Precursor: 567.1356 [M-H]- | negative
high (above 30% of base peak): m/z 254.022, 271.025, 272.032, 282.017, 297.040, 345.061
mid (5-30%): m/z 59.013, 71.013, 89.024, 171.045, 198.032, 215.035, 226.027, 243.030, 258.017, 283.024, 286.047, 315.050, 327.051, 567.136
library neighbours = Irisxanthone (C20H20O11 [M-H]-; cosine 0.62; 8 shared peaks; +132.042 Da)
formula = C25H28O15
fragments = 345.061 C17H13O8-, 297.040 C16H9O6-, 282.017 C15H6O6-, 272.032 C14H8O6-, 271.025 C14H7O6-
rdbe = 12
class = Benzopyrans
smiles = COc1cc2c(=O)c3c(O)c(C4OC(CO)C(O)C(O)C4OC4OCC(O)(CO)C4O)c(O)cc3oc2cc1O
name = Polygalaxanthone XI
reported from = Polygala tenuifolia
instrument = Orbitrap ID-X, MSn scans merged into one pseudo-MS2
collision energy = stepped or merged NCE 20/40/45/60
